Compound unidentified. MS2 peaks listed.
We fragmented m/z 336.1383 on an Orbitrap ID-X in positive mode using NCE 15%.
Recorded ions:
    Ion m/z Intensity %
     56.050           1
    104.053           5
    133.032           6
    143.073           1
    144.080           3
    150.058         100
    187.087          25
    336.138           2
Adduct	[M+H]+
Precursor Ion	C16H22N3O3S+
Fragments	187.087 C11H11N2O+, 150.058 C5H12NO2S+, 133.032 C5H9O2S+, 104.053 C4H10NS+
Formula	C16H21N3O3S
Groups	carboxylic acid; urea; thioether; benzene ring; indole
Smiles	CSCCC(NC(=O)NCCc1c[nH]c2ccccc12)C(=O)O
